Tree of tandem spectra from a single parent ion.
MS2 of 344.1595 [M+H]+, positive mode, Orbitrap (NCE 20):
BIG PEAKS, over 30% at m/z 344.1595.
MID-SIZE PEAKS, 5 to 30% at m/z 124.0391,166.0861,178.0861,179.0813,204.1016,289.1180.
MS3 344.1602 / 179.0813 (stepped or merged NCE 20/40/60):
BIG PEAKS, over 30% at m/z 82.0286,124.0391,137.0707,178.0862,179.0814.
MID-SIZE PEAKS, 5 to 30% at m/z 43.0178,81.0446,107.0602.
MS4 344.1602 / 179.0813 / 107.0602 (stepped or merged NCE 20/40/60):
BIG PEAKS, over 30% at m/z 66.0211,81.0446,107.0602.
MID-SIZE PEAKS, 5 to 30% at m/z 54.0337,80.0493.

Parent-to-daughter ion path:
C18H22N3O4+, minus C9H11NO2 gives C9H11N2O2+, minus C3H4O2 gives C6H7N2+
{"formula": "C18H21N3O4", "smiles": "Cc1noc(C)c1C(=O)N1CC(Oc2cc(C)n(C3CC3)c(=O)c2)C1"}
